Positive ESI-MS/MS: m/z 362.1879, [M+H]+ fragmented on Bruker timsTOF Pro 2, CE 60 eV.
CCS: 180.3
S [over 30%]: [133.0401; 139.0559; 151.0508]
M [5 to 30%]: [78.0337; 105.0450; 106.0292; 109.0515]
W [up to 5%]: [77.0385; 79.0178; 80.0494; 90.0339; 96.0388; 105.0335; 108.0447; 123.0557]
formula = C19H24FN3O3
smiles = CCCOc1ccc(CNC(=O)N(C)Cc2ccc(OC)c(F)c2)cn1
name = 1-[(3-fluoro-4-methoxyphenyl)methyl]-1-methyl-3-[(6-propoxypyridin-3-yl)methyl]urea
